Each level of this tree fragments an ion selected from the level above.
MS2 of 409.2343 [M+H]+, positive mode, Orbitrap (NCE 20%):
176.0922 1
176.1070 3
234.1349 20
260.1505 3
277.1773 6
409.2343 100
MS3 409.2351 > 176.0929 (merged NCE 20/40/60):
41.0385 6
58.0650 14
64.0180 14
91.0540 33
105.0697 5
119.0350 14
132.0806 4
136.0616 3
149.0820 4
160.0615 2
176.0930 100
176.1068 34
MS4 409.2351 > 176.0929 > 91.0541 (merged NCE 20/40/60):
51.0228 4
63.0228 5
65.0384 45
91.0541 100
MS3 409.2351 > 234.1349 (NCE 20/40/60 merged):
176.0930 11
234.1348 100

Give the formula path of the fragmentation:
C22H29N6O2+ -(C14H19NO2)-> C8H10N5+ -(CH3N5)-> C7H7+
C22H29N6O2+ -(C11H13NO)-> C11H16N5O+
{"formula": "C22H28N6O2", "smiles": "CC1CN(c2ncnc3c2cnn3CCNC(=O)CCc2ccccc2)CC(C)O1"}
